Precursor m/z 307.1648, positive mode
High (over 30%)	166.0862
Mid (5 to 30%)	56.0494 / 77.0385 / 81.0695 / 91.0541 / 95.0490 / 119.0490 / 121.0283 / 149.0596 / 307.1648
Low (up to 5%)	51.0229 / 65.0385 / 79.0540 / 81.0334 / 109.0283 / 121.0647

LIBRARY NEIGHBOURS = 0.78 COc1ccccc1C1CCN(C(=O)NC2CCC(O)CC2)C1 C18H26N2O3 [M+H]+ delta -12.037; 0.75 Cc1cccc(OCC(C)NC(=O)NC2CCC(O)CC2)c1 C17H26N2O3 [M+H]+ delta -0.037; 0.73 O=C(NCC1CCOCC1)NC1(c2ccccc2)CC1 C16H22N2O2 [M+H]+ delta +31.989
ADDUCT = [M+H]+
CANDIDATE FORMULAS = C14H24F2N2OS (-0.7 ppm), C16H22N2O4 (-1.4 ppm), C10H23N6O3P (+2.0 ppm); 12 CHNOPSFCl formulas within 5 ppm
FORMULA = C16H22N2O4
GROUPS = alcohol, urea, benzene ring
SMILES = O=C(NCC1COc2ccccc2O1)NC1CCC(O)CC1
INSTRUMENT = Orbitrap ID-X, MSn scans merged into one pseudo-MS2
COLLISION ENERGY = stepped or merged NCE 20/30/40/45/60
